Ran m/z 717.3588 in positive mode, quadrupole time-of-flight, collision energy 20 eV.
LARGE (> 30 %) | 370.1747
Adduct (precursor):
[2M+Na]+
Give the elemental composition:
C18H25N3O4
Determine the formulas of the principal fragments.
370.1747 C18H25N3NaO4+
